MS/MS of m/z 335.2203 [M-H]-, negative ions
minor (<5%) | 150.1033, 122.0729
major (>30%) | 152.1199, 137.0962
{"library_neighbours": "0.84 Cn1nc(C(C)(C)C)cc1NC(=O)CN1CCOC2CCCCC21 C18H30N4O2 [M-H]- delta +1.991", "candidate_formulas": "C16H28N6O2 (+0.6 ppm), C11H29ClN10 (+3.1 ppm), C15H33ClN4O2 (-4.8 ppm); 18 CHNOPSFCl formulas within 10 ppm", "formula": "C16H28N6O2", "fragments": "152.1199 C8H14N3-, 150.1033 C8H12N3-", "smiles": "Cn1nc(C(C)(C)C)cc1NC(=O)NC1CCN(CC(N)=O)CC1", "instrument": "Bruker timsTOF Pro 2", "collision_energy": "40 eV", "ccs": "200.5"}
